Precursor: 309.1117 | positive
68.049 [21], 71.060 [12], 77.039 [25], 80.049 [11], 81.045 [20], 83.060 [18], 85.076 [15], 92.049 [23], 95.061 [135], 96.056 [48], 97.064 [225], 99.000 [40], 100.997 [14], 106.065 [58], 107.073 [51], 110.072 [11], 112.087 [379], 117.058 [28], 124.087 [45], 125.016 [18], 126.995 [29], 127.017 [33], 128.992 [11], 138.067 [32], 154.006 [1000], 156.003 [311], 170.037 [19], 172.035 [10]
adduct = [M+H]+
formula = C14H17ClN4O2
smiles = C(=O)(CNc1cccc(Cl)c1OC)Nc1cc(C)nn1C
name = 2-[(3-chloro-2-methoxyphenyl)amino]-N-(1,3-dimethyl-1H-pyrazol-5-yl)acetamide
instrument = Bruker timsTOF Pro 2
collision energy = 60 eV
ccs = 169.8
